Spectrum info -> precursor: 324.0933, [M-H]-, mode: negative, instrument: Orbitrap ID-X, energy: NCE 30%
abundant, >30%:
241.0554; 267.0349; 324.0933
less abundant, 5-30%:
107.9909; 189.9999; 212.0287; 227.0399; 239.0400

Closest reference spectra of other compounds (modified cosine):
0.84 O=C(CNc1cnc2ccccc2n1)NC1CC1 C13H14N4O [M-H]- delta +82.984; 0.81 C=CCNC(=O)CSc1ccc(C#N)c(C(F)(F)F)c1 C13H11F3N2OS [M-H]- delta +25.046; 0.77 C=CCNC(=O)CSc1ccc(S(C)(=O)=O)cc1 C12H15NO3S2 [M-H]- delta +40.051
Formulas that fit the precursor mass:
C10H20ClF4N3S (+1.0 ppm), C11H19NO10 (-1.0 ppm), C16H15N5OS (+2.6 ppm); 28 CHNOPSFCl formulas within 5 ppm
Formula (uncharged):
C16H15N5OS
Annotate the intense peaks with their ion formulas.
267.0349 C13H7N4OS-, 241.0554 C12H9N4S-, 239.0400 C12H7N4S-, 227.0399 C11H7N4S-, 212.0287 C11H6N3S-
Canonical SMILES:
O=C(CNc1nc(-c2ccccn2)nc2sccc12)NC1CC1
